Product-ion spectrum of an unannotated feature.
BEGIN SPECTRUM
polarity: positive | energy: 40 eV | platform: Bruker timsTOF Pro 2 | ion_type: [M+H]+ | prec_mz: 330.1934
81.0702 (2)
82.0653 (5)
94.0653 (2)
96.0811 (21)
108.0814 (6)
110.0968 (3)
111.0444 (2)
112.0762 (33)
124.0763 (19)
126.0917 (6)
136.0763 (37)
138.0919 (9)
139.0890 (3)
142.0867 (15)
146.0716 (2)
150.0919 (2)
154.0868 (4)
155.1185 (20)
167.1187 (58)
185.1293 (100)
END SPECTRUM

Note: [M+H]+ assumed; M = 330.1934 - 1.0073 = 329.1861 Da.
10 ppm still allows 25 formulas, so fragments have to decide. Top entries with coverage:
C14H24FN5O3 -0.6 ppm, 99%
C15H28N3O3P -2.1 ppm, 99%
C16H28ClN3O2 -2.7 ppm, 99%
C17H23N5O2 +2.9 ppm, 100%
C14H27N5O2S -7.4 ppm, 99%
Result: C17H23N5O2 (+2.9 ppm, RDBE 9). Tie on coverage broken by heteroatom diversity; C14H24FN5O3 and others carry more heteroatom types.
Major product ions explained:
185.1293 C9H17N2O2+, loss of C8H7N3
167.1187 C9H15N2O+, loss of C8H9N3O
136.0763 C8H10NO+, loss of C9H14N4O
112.0762 C6H10NO+, loss of C11H14N4O
96.0811 C6H10N+, loss of C11H14N4O2
Substructures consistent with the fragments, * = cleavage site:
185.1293 *CN1CCCC(O)(CC(=O)NC)C1
167.1187 *CN1CCCC(*)(CC(=O)NC)C1
Name: 2-{3-hydroxy-1-[(4-phenyl-4H-1,2,4-triazol-3-yl)methyl]piperidin-3-yl}-N-methylacetamide; Formula: C17H23N5O2; SMILES: CNC(=O)CC1(O)CCCN(Cc2nncn2-c2ccccc2)C1
